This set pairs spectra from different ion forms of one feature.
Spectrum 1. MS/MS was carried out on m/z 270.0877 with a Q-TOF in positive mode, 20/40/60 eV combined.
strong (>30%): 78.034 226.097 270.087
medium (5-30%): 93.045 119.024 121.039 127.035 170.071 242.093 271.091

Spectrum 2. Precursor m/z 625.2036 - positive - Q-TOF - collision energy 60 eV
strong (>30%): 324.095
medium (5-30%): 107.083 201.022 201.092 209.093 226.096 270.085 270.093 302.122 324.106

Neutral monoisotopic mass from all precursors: 301.1066 from 270.0877 as [M+H-CH3OH]+; 301.1072 from 625.2036 as [2M+Na]+.
formula: C15H15N3O4
fragments: from the [M+H-CH3OH]+ precursor, 242.093 C13H12N3O2+, 226.097 C13H12N3O+, 170.071 C10H8N3+, 121.039 C6H5N2O+, 78.034 C5H4N+
smiles: COC(=O)c1ncccc1NC(=O)c1noc2c1CCCC2
name: methyl 3-(4,5,6,7-tetrahydro-1,2-benzoxazole-3-amido)pyridine-2-carboxylate
